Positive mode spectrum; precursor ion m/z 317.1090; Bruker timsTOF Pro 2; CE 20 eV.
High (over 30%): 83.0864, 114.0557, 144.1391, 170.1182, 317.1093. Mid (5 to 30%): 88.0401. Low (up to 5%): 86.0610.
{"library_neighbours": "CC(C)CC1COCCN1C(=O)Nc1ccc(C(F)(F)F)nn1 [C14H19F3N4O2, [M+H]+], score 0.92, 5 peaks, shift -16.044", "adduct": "[M+H]+", "candidate_formulas": "C7H12F4N8O2 (-0.7 ppm), C14H21ClN2O2S (+1.6 ppm), C12H20N4O2S2 (-3.3 ppm), C17H17FN2OS (-9.0 ppm); 61 CHNOPSFCl formulas within 10 ppm", "formula": "C14H21ClN2O2S", "fragments": "144.1391 C8H18NO+; 114.0557 C5H8NO2+; 83.0864 C6H11+", "smiles": "Cc1csc(Cl)c1NC(=O)N1CCOCC1CC(C)C"}
